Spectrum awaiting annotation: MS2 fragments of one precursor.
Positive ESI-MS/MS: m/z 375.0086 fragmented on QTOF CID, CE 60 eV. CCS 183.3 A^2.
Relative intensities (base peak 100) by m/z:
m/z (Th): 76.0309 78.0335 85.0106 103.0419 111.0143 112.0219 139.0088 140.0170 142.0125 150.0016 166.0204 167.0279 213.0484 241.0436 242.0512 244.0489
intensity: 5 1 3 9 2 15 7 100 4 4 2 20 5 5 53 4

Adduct [M+H]+ -> M = 375.0086 - 1.0073 = 374.0013 Da
Neutral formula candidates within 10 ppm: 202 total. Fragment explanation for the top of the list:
C14H7ClF4N4S -0.8 ppm, 100%
C15H5F2N4O4P -0.9 ppm, 100%
C14H9F3N2O3S2 +1.8 ppm, 100%
Fragment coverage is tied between C14H9F3N2O3S2 and C14H7ClF4N4S; the assignment is C14H9F3N2O3S2 (+1.8 ppm, RDBE 10).
Taking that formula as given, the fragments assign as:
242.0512 C13H10N2OS+, loss of CF3O2S
241.0436 C13H9N2OS+, loss of CHF3O2S
76.0309 C6H4+, loss of C8H6F3N2O3S2
Fragment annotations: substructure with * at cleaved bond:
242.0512 *c1ccc(Oc2ncnc3c(C)csc23)cc1
241.0436 *c1ccc(Oc2ncnc3c(C)csc23)cc1
76.0309 *c1ccc(*)cc1
Best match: Cc1csc2c(Oc3ccc(S(=O)(=O)C(F)(F)F)cc3)ncnc12 [C14H9F3N2O3S2]
